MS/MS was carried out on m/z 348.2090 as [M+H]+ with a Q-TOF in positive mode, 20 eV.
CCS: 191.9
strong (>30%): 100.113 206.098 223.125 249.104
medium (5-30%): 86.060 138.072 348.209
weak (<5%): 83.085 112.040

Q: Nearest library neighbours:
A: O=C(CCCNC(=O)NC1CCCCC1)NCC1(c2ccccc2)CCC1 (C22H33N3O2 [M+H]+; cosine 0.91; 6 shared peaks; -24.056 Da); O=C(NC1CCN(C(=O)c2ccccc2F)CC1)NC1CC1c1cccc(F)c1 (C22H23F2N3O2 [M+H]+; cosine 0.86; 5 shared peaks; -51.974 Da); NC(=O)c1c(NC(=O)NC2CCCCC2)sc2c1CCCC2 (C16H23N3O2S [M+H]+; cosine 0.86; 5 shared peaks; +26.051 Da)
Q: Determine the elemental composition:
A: C19H26FN3O2
Q: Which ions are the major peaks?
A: 249.104 C13H14FN2O2+; 223.125 C12H16FN2O+; 206.098 C12H13FNO+; 138.072 C8H9FN+; 100.113 C6H14N+; 86.060 C4H8NO+
Q: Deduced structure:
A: O=C(NCCCC(=O)N1CCc2cc(F)ccc21)NC1CCCCC1
